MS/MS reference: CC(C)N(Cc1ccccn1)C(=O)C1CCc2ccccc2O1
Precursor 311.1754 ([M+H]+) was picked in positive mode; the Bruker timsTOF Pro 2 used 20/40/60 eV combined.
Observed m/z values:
Intense [above 30% of base peak]: m/z 92.0501 [C6H6N+]; 105.0704 [C8H9+]; 133.0654 [C9H9O+]; 151.1235 [C9H15N2+]; 269.1291 [C16H17N2O2+]; 311.1761 [C19H23N2O2+]
Moderate [5-30%]: m/z 77.0395 [C6H5+]; 79.0551 [C6H7+]; 103.0547 [C8H7+]; 109.0765 [C6H9N2+]; 283.1809 [C18H23N2O+]; 293.1656 [C19H21N2O+]
Faint [below 5%]: m/z 115.0548 [C9H7+]; 251.1185 [C16H15N2O+]
Collision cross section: 170.2
